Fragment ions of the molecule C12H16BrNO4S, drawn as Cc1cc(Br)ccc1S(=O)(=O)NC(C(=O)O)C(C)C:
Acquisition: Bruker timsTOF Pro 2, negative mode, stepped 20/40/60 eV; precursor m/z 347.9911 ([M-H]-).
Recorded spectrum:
Abundant [above 30% of base peak] at m/z 78.919 [Br-] 232.928 247.939 347.988 [C12H15BrNO4S-].
Less abundant [5-30%] at m/z 168.966 [C7H6Br-] 239.940 255.935 307.967.
Collision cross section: 166.8
